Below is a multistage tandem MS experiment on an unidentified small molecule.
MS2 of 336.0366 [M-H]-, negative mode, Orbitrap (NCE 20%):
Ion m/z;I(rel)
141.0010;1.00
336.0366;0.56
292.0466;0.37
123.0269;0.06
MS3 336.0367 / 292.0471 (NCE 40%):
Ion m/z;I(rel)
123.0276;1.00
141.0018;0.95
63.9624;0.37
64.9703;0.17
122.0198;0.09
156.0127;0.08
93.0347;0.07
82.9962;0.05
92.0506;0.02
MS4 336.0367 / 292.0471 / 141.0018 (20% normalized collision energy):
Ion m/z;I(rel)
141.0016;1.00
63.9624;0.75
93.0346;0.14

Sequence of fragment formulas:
C15H14NO4S2-, minus CO2 gives C14H14NO2S2-, minus C8H9NS gives C6H5O2S-
Formula: C15H15NO4S2
Smiles: O=C(O)c1ccc(S(=O)(=O)N2CCCC2c2ccsc2)cc1
